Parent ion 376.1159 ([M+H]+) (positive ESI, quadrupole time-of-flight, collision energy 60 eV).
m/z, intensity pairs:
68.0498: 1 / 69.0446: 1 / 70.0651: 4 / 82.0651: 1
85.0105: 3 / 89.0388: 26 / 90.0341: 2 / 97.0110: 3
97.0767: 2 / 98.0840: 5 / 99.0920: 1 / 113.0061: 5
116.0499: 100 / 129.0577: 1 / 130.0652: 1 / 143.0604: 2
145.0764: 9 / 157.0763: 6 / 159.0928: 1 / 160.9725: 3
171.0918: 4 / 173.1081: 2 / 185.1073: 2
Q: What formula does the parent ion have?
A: C18H22N3O2S2+
Q: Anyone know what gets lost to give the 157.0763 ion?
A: C8H13NO2S2
Q: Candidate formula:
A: C18H21N3O2S2
Q: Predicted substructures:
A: tertiary amine; nitrile; sulfonamide; benzene ring; thiophene
Q: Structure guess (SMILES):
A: Cc1ccc(S(=O)(=O)N2CCCN(Cc3ccc(C#N)cc3)CC2)s1
